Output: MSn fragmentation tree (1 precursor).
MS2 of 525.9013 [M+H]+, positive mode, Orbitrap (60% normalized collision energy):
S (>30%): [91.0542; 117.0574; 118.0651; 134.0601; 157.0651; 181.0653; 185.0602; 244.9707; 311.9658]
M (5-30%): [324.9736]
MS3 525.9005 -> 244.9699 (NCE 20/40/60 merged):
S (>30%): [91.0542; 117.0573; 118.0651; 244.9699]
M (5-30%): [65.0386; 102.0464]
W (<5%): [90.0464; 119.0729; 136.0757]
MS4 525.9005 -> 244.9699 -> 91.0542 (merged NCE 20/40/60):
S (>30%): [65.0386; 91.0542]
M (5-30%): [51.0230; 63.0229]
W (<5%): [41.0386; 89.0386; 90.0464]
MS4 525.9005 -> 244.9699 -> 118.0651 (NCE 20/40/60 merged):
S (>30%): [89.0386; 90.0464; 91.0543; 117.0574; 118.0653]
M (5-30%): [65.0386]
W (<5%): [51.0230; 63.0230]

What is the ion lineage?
C15H14I2NO4+ -(C7H6IO4)-> C8H8IN+ -(I)-> C8H8N+
Formula: C15H13I2NO4
Np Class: Amino acids and Peptides > Small peptides > Aminoacids
Name: 3,3'-Diiodo-L-thyronine
Smiles: NC(Cc1ccc(Oc2ccc(O)c(I)c2)c(I)c1)C(=O)O
